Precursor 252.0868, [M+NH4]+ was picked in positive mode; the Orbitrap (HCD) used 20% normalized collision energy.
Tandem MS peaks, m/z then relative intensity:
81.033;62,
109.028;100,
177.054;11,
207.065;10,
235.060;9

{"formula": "C12H10O5", "class": "Organic oxygen compounds > Organooxygen compounds", "smiles": "O=Cc1ccc(COCc2ccc(C=O)o2)o1", "name": "Cirsiumaldehyde"}
